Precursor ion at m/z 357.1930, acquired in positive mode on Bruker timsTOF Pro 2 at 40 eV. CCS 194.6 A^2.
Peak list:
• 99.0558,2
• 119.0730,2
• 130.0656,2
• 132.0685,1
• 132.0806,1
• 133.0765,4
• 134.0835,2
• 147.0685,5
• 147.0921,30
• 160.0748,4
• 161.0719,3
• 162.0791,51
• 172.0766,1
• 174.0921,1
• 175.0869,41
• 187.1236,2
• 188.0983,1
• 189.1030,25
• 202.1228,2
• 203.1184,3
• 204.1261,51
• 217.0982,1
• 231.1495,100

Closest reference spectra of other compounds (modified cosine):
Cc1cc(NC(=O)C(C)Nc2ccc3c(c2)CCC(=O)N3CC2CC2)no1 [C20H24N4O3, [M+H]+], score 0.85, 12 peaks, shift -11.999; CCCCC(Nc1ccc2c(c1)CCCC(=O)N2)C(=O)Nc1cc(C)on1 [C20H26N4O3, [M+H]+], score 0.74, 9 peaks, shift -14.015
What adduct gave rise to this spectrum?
[M+H]+
Which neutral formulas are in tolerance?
C14H27F3N4OS (-0.1 ppm), C12H24N10OS (+0.6 ppm), C19H24N4O3 (+2.5 ppm), C10H29N8O2PS (-4.1 ppm), C14H24F4N4O2 (+6.1 ppm); 48 CHNOPSFCl formulas within 10 ppm
Best-fit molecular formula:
C19H24N4O3
Fragmentation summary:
231.1495 C14H19N2O+; 204.1261 C12H16N2O+; 162.0791 C9H10N2O+
Key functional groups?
amide; lactam; aniline nitrogen; benzene ring
Any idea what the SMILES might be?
N(c1ccc2c(c1)CCC(=O)N2CCC)C(C)C(=O)Nc1cc(C)on1
